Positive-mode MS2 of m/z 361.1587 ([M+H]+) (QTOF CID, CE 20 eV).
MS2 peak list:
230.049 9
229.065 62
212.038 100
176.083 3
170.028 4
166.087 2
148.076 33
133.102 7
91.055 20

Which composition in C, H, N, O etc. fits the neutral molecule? C19H24N2O3S. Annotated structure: CC(=O)Nc1cc(S(=O)(=O)NC(C)CCc2ccccc2)ccc1C.
